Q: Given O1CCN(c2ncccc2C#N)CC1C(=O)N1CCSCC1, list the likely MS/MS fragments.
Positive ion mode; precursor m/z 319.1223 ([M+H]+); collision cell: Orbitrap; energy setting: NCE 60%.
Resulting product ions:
DOMINANT, over 30%: 132.0553 [C7H6N3+]; 160.0867 [C9H10N3+]; 170.0711 [C10H8N3+]; 188.0817 [C10H10N3O+]
INTERMEDIATE, 5 to 30%: 69.0332 [C4H5O+]; 104.0525 [C4H10NS+]; 105.0444 [C6H5N2+]; 120.0553 [C6H6N3+]; 133.0757 [C8H9N2+]; 144.0553 [C8H6N3+]; 146.0710 [C8H8N3+]; 158.0710 [C9H8N3+]; 159.0788 [C9H9N3+]; 160.0503 [C8H6N3O+]
MINOR, up to 5%: 85.0519; 119.0601 [C7H7N2+]; 121.0393 [C6H5N2O+]; 131.0601 [C8H7N2+]; 143.0601 [C9H7N2+]
